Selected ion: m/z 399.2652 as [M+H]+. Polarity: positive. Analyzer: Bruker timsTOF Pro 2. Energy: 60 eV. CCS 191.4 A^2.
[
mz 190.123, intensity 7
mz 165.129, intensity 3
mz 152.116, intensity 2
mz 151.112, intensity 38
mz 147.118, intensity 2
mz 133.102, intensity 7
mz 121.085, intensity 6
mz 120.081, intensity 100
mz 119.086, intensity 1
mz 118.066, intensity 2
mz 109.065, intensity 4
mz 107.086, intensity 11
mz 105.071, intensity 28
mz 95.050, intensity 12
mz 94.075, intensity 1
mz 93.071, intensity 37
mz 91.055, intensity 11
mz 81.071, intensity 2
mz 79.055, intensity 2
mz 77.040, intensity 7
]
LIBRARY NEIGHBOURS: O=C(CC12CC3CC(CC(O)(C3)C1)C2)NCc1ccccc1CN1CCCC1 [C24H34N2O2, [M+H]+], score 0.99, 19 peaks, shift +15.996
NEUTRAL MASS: 398.2569
FORMULA: C24H34N2O3
DIAGNOSTIC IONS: 91.055 = benzyl/tropylium; 77.040 = phenyl
NAME: 2-(3-hydroxyadamantan-1-yl)-N-({2-[(morpholin-4-yl)methyl]phenyl}methyl)acetamide
SMILES: O=C(CC12CC3CC(CC(O)(C3)C1)C2)NCc1ccccc1CN1CCOCC1
